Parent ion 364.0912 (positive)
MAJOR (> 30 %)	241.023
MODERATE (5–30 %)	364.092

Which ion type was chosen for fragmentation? [M+H]+. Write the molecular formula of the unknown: C17H12F3N3O3. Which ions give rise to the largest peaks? 241.023 C10H4F3N2O2+. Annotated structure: Cc1ccc(O)c(NC(=O)c2ccc(-c3noc(C(F)(F)F)n3)cc2)c1. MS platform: Bruker timsTOF Pro 2. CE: 20 eV. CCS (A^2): 186.6.
